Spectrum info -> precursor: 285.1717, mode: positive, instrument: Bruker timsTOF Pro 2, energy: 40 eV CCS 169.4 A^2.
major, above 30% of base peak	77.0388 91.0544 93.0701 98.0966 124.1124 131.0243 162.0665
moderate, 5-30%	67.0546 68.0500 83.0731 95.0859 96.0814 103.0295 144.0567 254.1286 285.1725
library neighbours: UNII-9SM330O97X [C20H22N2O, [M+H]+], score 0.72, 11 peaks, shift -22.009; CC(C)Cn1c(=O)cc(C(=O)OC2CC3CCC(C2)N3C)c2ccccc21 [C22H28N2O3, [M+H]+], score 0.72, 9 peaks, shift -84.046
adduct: [M+H]+
neutral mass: 284.1637
formula: C16H20N4O
fragments: 162.0665 C8H8N3O+, 144.0567 C8H6N3+, 131.0243 C7H3N2O+, 124.1124 C8H14N+, 98.0966 C6H12N+, 93.0701 C7H9+, 91.0544 C7H7+, 77.0388 C6H5+
smiles: CN(C(=O)c1cnccc1C#N)C1CC2CCC(C1)N2C
